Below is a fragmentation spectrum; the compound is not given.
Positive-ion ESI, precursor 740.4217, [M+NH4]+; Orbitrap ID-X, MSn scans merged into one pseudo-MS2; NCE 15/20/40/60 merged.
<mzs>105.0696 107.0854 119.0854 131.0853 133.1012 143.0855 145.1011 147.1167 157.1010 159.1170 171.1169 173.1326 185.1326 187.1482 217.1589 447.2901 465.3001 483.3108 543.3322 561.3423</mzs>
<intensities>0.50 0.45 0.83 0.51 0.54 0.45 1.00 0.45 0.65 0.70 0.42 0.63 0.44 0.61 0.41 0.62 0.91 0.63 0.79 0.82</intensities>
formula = C38H58O13
groups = ester; lactone; alcohol; glycoside
smiles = CC(=O)OC1C(O)CC2(C)C(CCC3(C)C2CC=C2C4C5(CCC(COC6OC(CO)C(O)C(O)C6O)(OC5=O)C4(C)O)C(O)CC23C)C1(C)C
